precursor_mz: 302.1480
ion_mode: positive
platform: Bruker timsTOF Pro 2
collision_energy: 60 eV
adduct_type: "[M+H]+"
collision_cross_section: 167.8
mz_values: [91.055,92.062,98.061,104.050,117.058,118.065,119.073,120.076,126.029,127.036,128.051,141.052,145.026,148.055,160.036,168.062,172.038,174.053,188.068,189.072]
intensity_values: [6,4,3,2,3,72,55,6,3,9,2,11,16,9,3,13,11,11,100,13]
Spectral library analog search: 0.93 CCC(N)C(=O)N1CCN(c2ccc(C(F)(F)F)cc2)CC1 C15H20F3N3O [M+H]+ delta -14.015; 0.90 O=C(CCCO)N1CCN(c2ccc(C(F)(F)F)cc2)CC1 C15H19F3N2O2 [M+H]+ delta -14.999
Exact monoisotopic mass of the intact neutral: 301.1402
Candidate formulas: C14H18F3N3O (+1.7 ppm), C11H19N5O5 (+7.0 ppm), C9H19N9OS (-8.6 ppm), C11H22F3N3OS (-9.4 ppm); 29 CHNOPSFCl formulas within 10 ppm
What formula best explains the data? C14H18F3N3O
Peak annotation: 188.068 C9H9F3N+, 174.053 C8H7F3N+, 172.038 C8H5F3N+, 168.062 C9H8F2N+, 148.055 C9H7FN+, 145.026 C7H4F3+, 119.073 C8H9N+, 118.065 C8H8N+
Connectivity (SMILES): CC(N)C(=O)N1CCN(c2ccc(C(F)(F)F)cc2)CC1
Annotated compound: 2-amino-1-{4-[4-(trifluoromethyl)phenyl]piperazin-1-yl}propan-1-one
